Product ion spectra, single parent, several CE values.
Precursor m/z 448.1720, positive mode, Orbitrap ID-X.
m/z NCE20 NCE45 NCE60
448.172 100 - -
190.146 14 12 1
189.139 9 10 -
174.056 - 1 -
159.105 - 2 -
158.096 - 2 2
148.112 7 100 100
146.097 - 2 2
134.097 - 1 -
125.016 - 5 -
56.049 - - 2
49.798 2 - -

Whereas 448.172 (C22H30N3O3S2+) is the most intense fragment under gentle conditions, 148.112 (C10H14N+) prevails under harsh ones.
ADDUCT: [M+H]+
FORMULA: C22H29N3O3S2
SMILES: CCC(=O)N1CCc2sc(S(=O)(=O)N3CCN(c4cc(C)ccc4C)CC3)cc2C1
NAME: 1-(2-{[4-(2,5-DIMETHYLPHENYL)PIPERAZIN-1-YL]SULFONYL}-4H,5H,6H,7H-THIENO[3,2-C]PYRIDIN-5-YL)PROPAN-1-ONE
